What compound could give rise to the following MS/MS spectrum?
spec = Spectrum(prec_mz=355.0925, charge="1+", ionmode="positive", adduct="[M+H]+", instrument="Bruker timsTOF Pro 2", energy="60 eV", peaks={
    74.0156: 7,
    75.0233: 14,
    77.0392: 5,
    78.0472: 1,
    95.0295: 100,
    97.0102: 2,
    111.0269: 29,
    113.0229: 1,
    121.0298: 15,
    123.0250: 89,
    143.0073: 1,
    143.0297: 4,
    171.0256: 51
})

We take [M+H]+, so the intact neutral weighs 355.0925 - 1.0073 = 354.0852 Da.
Even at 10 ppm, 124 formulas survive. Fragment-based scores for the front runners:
C16H16F2N2O3S +0.7 ppm, 100%
C15H18ClF3O4 +1.8 ppm, 100%
C12H15FN8S2 +2.0 ppm, 100%
Product-ion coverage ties C16H16F2N2O3S with C15H18ClF3O4; formula assigned as C16H16F2N2O3S (+0.7 ppm, RDBE 9).
What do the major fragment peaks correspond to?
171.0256 C8H5F2O2+, loss of C8H12N2OS
143.0297 C7H5F2O+, loss of C9H12N2O2S
95.0295 C6H4F+, loss of C10H13FN2O3S
75.0233 C6H3+, loss of C10H14F2N2O3S
74.0156 C6H2+, loss of C10H15F2N2O3S
Candidate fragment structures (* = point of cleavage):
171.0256 *C(=O)c1ccccc1OC(F)F
143.0297 *c1ccccc1OC(F)F
75.0233 *c1ccccc1*
74.0156 *c1ccccc1*
Note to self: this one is O=C(CNC(=O)c1ccccc1OC(F)F)NCCc1cccs1, C16H16F2N2O3S.
